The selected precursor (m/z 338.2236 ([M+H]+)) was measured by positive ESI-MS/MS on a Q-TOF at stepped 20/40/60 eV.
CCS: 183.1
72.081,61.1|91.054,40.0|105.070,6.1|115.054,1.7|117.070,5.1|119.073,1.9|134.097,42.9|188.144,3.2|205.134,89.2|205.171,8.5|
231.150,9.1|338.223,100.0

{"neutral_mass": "337.2154", "formula": "C21H27N3O", "smiles": "CC(C)(CNC(=O)NCc1ccccc1)N1CCc2ccccc2C1", "name": "3-benzyl-1-[2-methyl-2-(1,2,3,4-tetrahydroisoquinolin-2-yl)propyl]urea"}
